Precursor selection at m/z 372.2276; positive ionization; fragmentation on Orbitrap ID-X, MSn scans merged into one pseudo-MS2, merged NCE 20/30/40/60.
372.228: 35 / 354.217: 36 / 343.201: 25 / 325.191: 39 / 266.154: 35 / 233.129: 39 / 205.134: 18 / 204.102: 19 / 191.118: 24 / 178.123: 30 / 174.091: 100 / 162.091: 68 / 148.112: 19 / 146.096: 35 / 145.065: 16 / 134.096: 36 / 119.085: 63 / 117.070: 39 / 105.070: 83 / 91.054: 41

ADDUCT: [M+H]+
FORMULA: C21H29N3O3
FRAGMENTS: 174.091 C11H12NO+, 162.091 C10H12NO+, 105.070 C8H9+
DIAGNOSTIC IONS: 91.054 = benzyl/tropylium
GROUPS: amide; secondary amine; benzene ring; piperidine
SMILES: C12(CNC(C)=O)CC(C(=O)NCCc3ccccc3)(C1)C1(CCNCC1)O2
